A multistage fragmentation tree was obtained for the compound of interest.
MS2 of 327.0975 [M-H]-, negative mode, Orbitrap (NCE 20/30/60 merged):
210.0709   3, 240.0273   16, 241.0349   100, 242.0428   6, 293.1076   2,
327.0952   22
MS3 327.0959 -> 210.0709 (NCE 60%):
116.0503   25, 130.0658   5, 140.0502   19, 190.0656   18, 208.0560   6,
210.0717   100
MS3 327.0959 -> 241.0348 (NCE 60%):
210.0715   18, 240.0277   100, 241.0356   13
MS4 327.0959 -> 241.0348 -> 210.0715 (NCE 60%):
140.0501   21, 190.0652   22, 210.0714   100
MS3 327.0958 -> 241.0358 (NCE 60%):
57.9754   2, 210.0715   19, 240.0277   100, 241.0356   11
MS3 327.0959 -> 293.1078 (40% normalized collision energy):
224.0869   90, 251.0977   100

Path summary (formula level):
C18H16FN2OS- -(C4H7NOS)-> C14H9FN-
C18H16FN2OS- -(C4H8NO)-> C14H8FNS-
C18H16FN2OS- -(H2S)-> C18H14FN2O-
- Formula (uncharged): C18H17FN2OS
- Give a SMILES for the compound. CC(=O)NCCSc1c(-c2ccc(F)cc2)[nH]c2ccccc12
